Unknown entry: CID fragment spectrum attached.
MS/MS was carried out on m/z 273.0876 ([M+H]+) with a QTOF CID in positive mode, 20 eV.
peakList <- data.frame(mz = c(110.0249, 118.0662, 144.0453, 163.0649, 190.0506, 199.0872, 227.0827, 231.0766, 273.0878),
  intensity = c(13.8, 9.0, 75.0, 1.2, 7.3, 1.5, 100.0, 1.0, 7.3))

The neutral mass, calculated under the [M+H]+ assumption, is 273.0876 - 1.0073 = 272.0803 Da.
Candidate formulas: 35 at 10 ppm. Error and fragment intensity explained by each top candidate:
C7H18ClN4O3P -0.7 ppm, 93%
C6H14ClFN6O3 +1.2 ppm, 90%
C14H12N2O4 +2.3 ppm, 100%
C8H13N6O3P +6.1 ppm, 100%
Result: C14H12N2O4 (+2.3 ppm, RDBE 10). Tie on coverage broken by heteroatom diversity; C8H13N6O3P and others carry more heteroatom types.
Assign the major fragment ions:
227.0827 C13H11N2O2+, loss of formic acid (or H2O + CO) (CH2O2)
190.0506 C10H8NO3+, loss of C4H5NO
144.0453 C9H6NO+, loss of C5H7NO3
118.0662 C8H8N+, loss of C6H5NO4
110.0249 C5H4NO2+, loss of C9H9NO2
Substructures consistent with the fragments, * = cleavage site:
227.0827 *C1CN(C(=O)c2cc(C)on2)c2ccccc21
190.0506 *C(=O)N1CC(C(=O)O)c2ccccc21
118.0662 *C1CN(*)c2ccccc21
110.0249 *C(=O)c1cc(C)on1
Identified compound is 1-(5-methyl-1,2-oxazole-3-carbonyl)-2,3-dihydro-1H-indole-3-carboxylic acid; C14H12N2O4; Cc1cc(C(=O)N2CC(C(=O)O)c3ccccc32)no1
The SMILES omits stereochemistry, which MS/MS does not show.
